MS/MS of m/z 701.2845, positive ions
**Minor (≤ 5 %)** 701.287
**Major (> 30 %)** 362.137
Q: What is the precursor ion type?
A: [2M+Na]+
Q: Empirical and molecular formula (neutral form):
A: C20H21NO4
Q: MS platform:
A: Bruker timsTOF Pro 2
Q: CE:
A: 20 eV
Q: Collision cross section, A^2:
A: 264.3
